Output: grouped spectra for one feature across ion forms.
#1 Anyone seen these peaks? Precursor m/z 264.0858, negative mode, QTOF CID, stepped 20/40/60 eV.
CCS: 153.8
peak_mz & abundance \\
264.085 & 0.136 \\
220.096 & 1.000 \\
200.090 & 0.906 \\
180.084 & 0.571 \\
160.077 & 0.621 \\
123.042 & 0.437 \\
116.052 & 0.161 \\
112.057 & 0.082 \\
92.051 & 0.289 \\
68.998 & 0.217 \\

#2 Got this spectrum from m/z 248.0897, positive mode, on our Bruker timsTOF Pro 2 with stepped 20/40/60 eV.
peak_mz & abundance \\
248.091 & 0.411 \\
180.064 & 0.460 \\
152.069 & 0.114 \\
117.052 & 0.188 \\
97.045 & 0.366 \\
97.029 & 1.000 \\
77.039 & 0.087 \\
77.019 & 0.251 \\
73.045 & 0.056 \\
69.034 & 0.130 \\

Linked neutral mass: 265.0931 from 264.0858 as [M-H]-, 265.0930 from 248.0897 as [M+H-H2O]+
- Molecular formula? C11H14F3NO3
- Assign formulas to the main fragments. from the [M+H-H2O]+ precursor, 180.064 C7H9F3NO+; 117.052 C6H7F2+; 97.045 C6H6F+; 97.029 C5H5O2+; 77.019 C3H3F2+
- Canonical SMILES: O=C(O)C1(C(=O)N2CCCC(C(F)(F)F)C2)CC1
